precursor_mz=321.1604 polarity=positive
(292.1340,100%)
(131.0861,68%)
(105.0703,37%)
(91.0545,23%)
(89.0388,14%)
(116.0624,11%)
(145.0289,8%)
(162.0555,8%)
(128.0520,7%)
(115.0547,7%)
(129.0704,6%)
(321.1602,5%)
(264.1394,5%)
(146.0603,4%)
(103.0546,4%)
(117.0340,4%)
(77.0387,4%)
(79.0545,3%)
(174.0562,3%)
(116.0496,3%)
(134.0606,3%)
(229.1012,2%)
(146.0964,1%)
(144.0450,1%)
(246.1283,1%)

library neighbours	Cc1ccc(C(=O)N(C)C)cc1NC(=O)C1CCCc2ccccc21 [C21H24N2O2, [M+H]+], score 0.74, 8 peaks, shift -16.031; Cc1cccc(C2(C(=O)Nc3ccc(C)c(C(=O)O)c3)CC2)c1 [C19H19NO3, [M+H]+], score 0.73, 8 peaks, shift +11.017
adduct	[M+H]+
formula	C20H20N2O2
diagnostic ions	91.0545 = benzyl/tropylium
smiles	O=C1NCC(C(=O)N2CCCc3ccccc3C2)c2ccccc21
instrument	Bruker timsTOF Pro 2
collision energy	20/40/60 eV combined
ccs	173.6
